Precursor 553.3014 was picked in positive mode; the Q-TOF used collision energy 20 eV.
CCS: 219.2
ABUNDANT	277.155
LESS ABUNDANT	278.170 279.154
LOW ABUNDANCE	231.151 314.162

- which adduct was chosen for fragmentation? [2M+H]+
- Formula: C15H20N2O3
- What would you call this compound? 4-methyl-1-[2-(4-methylpyridin-3-yl)acetyl]piperidine-4-carboxylic acid
- Which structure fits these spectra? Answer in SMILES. Cc1ccncc1CC(=O)N1CCC(C)(C(=O)O)CC1
